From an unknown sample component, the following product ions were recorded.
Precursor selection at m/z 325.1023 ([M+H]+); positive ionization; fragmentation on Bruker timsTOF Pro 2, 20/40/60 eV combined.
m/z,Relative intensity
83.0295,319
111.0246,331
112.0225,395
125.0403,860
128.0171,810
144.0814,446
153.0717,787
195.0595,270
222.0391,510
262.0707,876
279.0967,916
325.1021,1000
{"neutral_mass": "324.0944", "precursor_ion": "C15H18FN2O3S+", "fragments": "279.0967 C14H16FN2OS+; 153.0717 C9H10FO+; 125.0403 C7H6FO+", "formula": "C15H17FN2O3S", "smiles": "CCC(Oc1ccccc1F)C(=O)NCc1nc(CO)cs1"}
